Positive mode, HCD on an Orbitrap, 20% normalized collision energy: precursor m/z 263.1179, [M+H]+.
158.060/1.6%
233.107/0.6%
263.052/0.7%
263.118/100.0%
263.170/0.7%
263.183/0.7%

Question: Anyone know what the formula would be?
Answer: C17H14N2O
Question: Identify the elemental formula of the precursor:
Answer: C17H15N2O+
Question: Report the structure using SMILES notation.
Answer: O=C(NCc1ccccc1)c1ccc2ncccc2c1
Question: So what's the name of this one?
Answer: N-benzylquinoline-6-carboxamide
